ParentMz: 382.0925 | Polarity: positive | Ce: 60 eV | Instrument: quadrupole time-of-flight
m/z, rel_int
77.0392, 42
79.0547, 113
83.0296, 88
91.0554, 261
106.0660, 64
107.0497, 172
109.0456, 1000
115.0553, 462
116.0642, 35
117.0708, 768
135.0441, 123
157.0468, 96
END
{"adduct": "[M+H]+", "neutral_mass": "381.0846", "precursor_ion": "C18H18F2NO4S+", "fragments": "157.0468 C8H7F2O+, 135.0441 C8H7O2+, 79.0547 C6H7+", "formula": "C18H17F2NO4S", "rdbe": "10", "smiles": "C(=O)(Cc1ccccc1OC(F)F)NC1CS(=O)(=O)Cc2ccccc21"}
